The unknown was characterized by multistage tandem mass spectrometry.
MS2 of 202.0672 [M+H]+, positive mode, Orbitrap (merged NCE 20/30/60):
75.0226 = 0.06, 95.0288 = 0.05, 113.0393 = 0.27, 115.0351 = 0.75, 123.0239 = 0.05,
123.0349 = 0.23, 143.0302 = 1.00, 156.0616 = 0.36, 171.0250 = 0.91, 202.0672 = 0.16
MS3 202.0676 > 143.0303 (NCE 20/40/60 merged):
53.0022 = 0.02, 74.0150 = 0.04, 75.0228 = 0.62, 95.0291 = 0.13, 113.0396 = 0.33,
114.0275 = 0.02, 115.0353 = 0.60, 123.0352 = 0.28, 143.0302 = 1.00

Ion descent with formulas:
C9H10F2NO2+ -(C2H5NO)-> C7H5F2O+
What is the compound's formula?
C9H9F2NO2
Deduced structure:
CNC(C(=O)O)c1ccc(F)cc1F
